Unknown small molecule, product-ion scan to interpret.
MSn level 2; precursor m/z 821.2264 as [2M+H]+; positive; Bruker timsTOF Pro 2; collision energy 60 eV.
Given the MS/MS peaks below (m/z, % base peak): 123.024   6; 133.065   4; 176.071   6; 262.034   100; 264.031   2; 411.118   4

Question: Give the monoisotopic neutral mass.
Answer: 410.1100
Question: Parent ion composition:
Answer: C44H39F2N4O6S2+
Question: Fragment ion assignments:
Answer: 176.071 C10H10NO2+, 133.065 C9H9O+, 123.024 C7H4FO+
Question: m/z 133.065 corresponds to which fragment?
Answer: C9H9O+
Question: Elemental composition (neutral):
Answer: C22H19FN2O3S
Question: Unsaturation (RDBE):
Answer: 14
Question: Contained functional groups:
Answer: amide; benzene ring; thiophene; aryl fluoride
Question: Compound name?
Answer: 3-fluoro-N-[4-methyl-5-(2,3,4,5-tetrahydro-1,4-benzoxazepine-4-carbonyl)thiophen-2-yl]benzamide
Question: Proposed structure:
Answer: s1c(NC(=O)c2cccc(F)c2)cc(C)c1C(=O)N1CCOc2ccccc2C1
